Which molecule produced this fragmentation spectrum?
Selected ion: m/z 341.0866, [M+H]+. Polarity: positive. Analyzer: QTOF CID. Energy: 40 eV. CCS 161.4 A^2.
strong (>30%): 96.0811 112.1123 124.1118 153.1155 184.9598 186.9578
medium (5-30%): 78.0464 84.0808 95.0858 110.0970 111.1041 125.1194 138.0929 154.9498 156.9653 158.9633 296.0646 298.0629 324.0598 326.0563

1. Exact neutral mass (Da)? 340.0786
2. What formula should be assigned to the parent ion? C15H22BrN2O2+
3. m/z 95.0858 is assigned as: C7H11+
4. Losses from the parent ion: CH3NO (formamide (or NH3 + CO)) to 296.0646
5. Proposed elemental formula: C15H21BrN2O2
6. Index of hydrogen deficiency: 6
7. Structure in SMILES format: CC(N)C1CCCN(C(=O)COc2cccc(Br)c2)C1
